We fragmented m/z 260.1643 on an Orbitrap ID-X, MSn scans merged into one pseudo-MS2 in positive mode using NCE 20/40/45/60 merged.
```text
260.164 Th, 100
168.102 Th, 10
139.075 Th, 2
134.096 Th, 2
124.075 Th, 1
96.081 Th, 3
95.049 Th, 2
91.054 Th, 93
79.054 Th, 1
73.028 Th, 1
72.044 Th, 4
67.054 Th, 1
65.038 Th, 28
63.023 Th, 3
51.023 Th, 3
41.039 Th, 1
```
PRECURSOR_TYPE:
[M+H]+
What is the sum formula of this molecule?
C16H21NO2
Any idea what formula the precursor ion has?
C16H22NO2+
Diagnostic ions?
91.054 = benzyl/tropylium
Structural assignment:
c1ccc(CN2CC3CCC(C2)C32OCCO2)cc1
